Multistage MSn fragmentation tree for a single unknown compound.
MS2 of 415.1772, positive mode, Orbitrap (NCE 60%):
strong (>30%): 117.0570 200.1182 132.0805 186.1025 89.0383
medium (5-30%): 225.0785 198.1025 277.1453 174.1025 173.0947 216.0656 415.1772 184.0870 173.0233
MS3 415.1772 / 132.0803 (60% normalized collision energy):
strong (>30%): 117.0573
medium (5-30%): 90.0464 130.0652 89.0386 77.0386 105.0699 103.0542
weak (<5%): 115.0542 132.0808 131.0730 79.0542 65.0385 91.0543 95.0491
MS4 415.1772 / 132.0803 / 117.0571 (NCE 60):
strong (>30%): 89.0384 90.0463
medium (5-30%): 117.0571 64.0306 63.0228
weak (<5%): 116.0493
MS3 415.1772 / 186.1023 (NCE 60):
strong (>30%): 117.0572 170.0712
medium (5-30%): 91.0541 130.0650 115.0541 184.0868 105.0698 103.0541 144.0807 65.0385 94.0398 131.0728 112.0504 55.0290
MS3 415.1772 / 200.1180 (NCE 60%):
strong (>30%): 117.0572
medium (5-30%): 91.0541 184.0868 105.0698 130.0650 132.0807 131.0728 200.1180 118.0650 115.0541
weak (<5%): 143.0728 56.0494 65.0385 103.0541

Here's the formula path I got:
C24H23N4O3+, minus C13H11NO3 gives C11H12N3+
C24H23N4O3+, minus C12H9NO3 gives C12H14N3+
- So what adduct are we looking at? [M+H]+
- Formula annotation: C24H22N4O3
- Compound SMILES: Cc1ccc(-n2ccnc2N2CCN(C(=O)c3cc(=O)c4ccccc4o3)CC2)cc1
